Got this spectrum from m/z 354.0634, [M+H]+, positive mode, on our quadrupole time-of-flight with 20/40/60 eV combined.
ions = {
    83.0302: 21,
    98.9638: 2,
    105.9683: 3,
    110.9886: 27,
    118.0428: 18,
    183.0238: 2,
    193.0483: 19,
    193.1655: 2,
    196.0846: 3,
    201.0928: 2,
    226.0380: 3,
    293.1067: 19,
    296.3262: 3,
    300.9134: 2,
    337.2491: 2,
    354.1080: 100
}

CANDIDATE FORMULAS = C10H15F4NO6S (+1.4 ppm), C16H16FNO3S2 (+1.6 ppm), C12H15F3N3O2PS (-3.8 ppm), C17H9F2N5S (+4.1 ppm), C14H13FN3O5P (-4.4 ppm); 114 CHNOPSFCl formulas within 10 ppm
FORMULA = C16H16FNO3S2
RDBE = 9
SMILES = O=C(c1cccs1)N(Cc1cccc(F)c1)C1CCS(=O)(=O)C1
